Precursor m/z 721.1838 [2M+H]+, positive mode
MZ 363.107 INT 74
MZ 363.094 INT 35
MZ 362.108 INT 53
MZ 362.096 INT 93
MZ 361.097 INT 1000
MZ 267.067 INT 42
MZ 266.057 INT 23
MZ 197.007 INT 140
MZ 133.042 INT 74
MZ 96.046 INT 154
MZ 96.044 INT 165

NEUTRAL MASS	360.0892
FORMULA	C16H16N4O4S
SMILES	c1cc(S(=O)(=O)N2CCC(Oc3cccnc3)C2)cc2[nH]c(=O)[nH]c12
INSTRUMENT	Bruker timsTOF Pro 2
COLLISION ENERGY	stepped 20/40/60 eV
CCS	254.6
